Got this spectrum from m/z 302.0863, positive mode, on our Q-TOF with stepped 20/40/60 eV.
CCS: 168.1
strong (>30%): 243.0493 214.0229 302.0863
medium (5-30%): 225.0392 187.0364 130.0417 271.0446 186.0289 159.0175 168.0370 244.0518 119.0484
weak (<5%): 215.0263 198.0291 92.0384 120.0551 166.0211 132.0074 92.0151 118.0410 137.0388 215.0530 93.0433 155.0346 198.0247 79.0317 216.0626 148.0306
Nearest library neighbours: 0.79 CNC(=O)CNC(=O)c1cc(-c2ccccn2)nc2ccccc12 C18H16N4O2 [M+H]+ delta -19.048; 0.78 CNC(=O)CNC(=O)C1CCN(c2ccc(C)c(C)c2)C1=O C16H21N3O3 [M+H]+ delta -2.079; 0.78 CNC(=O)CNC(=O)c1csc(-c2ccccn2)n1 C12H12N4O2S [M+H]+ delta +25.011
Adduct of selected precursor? [M+H]+
Candidate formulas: C11H10F3N5O2 (+1.2 ppm), C16H13ClFN3 (+2.7 ppm), C8H17ClFN5O2S (+4.9 ppm), C12H19Cl2F2NO (-7.1 ppm), C11H22Cl2NO2P (+8.3 ppm); 42 CHNOPSFCl formulas within 10 ppm
Which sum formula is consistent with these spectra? C11H10F3N5O2
Major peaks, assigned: 271.0446 C10H6F3N4O2+, 243.0493 C9H6F3N4O+, 225.0392 C9H4F3N4+, 214.0229 C8H3F3N3O+, 186.0289 C9H4N3O2+
Write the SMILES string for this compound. CNC(=O)CNC(=O)c1nc(C(F)(F)F)n2ccncc12
